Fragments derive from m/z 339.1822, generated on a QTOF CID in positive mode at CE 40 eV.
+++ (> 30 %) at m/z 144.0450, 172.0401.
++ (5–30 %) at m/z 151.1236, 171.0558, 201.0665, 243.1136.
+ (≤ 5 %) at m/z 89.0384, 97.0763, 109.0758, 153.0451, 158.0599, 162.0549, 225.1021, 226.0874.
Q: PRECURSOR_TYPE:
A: [M+H]+
Q: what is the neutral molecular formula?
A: C19H22N4O2
Q: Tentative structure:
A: C(C)(CNC(=O)c1cc2ccccc2c(=O)[nH]1)Cn1nc(C)cc1C
